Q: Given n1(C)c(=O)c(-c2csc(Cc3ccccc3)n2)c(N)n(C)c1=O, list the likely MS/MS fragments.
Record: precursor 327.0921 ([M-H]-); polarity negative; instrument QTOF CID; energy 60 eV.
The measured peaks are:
- 94.984, 0.24 (C4HNS-)
- 95.992, 1.00 (C4H2NS-)
- 135.997, 0.11
- 136.981, 0.15
- 137.990, 0.12
- 152.005, 0.14
- 194.002, 0.21
- 195.010, 0.61
